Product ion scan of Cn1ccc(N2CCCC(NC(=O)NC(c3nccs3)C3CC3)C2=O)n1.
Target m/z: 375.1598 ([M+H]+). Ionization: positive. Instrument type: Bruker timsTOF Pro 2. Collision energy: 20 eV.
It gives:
{138.038, 49} {150.103, 8} {155.064, 12} {177.114, 7} {178.100, 3} {181.044, 5} {195.125, 100} {221.104, 29} {357.150, 3} {375.162, 11}
